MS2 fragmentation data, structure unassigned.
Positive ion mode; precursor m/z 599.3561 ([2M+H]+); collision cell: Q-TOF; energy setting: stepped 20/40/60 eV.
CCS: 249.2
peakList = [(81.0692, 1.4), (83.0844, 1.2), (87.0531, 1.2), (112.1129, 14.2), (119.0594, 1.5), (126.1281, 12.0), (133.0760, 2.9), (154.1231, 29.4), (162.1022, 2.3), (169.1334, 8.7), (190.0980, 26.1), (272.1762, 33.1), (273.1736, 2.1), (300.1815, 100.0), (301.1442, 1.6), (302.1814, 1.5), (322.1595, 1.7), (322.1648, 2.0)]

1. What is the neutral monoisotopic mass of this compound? 299.1746
2. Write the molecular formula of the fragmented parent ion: C32H43N10O2+
3. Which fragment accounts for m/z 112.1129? C7H14N+
4. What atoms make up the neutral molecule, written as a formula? C16H21N5O
5. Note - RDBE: 9
6. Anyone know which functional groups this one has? amide; benzene ring
7. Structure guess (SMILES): C1CCC(N(C)C(=O)Cn2nnc(-c3ccccc3)n2)CC1
8. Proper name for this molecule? N-cyclohexyl-N-methyl-2-(5-phenyl-2H-1,2,3,4-tetrazol-2-yl)acetamide
